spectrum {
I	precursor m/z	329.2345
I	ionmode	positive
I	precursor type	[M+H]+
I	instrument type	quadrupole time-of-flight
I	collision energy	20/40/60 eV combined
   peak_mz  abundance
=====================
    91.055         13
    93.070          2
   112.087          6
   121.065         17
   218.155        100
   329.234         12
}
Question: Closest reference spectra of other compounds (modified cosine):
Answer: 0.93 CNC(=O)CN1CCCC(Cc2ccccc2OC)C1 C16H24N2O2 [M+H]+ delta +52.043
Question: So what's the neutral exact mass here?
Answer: 328.2263
Question: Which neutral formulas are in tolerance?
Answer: C19H28N4O (+2.8 ppm), C19H36S2 (+4.2 ppm), C12H25FN10 (+7.5 ppm), C16H32N4OS (-7.5 ppm); 13 CHNOPSFCl formulas within 10 ppm
Question: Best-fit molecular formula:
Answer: C19H28N4O
Question: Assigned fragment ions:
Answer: 218.155 C14H20NO+, 121.065 C8H9O+, 91.055 C7H7+
Question: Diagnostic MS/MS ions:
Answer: 91.055 = benzyl/tropylium
Question: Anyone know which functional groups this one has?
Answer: methoxy, tertiary amine, benzene ring, piperidine
Question: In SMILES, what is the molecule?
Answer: CCc1nnc(CN2CC(C)CCC2c2ccccc2OC)n1C
